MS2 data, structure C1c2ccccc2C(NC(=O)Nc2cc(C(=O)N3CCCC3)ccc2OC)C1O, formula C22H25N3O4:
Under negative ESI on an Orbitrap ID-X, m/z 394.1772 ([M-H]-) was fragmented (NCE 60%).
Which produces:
msms <- data.frame(mz = c(146.0611, 204.0906, 41.9981, 174.0561, 130.0423, 128.0505, 144.0453, 116.0504, 172.0405),
  h = c(100, 86, 57, 12, 11, 11, 6, 4, 4))
